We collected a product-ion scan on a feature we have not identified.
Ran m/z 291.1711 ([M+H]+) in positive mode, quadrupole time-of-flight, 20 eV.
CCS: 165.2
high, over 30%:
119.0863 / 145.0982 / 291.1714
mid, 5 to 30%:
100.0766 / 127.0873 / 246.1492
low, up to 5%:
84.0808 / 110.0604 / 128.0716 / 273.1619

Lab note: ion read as [M+H]+, so M = 291.1711 - 1.0073 = 290.1638 Da.
How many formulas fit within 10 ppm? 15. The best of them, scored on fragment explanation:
C16H22N2O3 +2.7 ppm, 100%
C10H23N6O2P +6.2 ppm, 100%
C9H19FN8O2 +8.0 ppm, 100%
Result: C16H22N2O3 (+2.7 ppm, RDBE 7). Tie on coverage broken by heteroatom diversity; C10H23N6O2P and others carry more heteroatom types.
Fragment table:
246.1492 C15H20NO2+, loss of formamide (or NH3 + CO) (CH3NO)
145.0982 C6H13N2O2+, loss of C10H10O
127.0873 C6H11N2O+, loss of C10H12O2
119.0863 C9H11+, loss of C7H12N2O3
100.0766 C5H10NO+, loss of C11H13NO2
Portions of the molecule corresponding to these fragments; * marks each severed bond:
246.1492 *C1(O)CCCN(C(=O)Cc2c(C)cccc2C)C1
145.0982 *N1CCCC(O)(C(N)=O)C1
127.0873 *N1CCCC(*)(C(N)=O)C1
119.0863 *Cc1c(C)cccc1C
Result: 1-[2-(2,6-dimethylphenyl)acetyl]-3-hydroxypiperidine-3-carboxamide | C16H22N2O3 | Cc1cccc(C)c1CC(=O)N1CCCC(O)(C(N)=O)C1
